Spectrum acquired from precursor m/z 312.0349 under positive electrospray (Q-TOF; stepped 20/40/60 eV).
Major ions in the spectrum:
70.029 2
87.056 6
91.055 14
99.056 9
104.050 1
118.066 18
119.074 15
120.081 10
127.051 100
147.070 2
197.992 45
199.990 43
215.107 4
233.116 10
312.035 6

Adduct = [M+H]+
Formula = C12H14BrN3O2
Smiles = Cc1ccc(NCC(=O)N2CCNC2=O)c(Br)c1
